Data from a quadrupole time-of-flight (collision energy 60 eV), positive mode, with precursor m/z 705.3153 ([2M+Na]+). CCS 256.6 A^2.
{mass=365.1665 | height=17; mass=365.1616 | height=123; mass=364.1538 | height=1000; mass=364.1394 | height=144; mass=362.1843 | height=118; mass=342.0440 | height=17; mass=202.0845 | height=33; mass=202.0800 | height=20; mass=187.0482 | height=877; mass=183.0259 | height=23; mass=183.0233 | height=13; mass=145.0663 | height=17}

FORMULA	C20H23NO4
FRAGMENTS	202.0845 C10H13NNaO2+
SMILES	c1ccc2c(c1)C(NC(=O)Cc1cc(C)ccc1OC)C(CO)CO2
NAME	rac-N-[(3R,4R)-3-(hydroxymethyl)-3,4-dihydro-2H-1-benzopyran-4-yl]-2-(2-methoxy-5-methylphenyl)acetamide
